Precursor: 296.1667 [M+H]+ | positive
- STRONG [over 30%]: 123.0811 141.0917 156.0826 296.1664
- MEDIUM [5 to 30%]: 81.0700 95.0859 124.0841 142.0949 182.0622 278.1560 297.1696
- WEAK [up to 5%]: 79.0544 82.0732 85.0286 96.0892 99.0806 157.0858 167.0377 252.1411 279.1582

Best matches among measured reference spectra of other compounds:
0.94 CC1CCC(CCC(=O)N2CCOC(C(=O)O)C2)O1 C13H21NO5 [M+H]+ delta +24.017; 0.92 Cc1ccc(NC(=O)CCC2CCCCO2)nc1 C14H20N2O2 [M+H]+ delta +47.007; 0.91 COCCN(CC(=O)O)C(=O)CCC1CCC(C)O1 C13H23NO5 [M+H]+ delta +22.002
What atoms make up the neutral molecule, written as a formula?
C16H22FNO3
Can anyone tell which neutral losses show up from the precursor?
H2O (water) to 278.1560
Notes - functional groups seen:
amide, methoxy, benzene ring, aryl fluoride
Elucidated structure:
COc1cc(F)ccc1N(C)C(=O)CCC1CCC(C)O1
MS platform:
Bruker timsTOF Pro 2
Collision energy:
20 eV
Collision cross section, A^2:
167.0
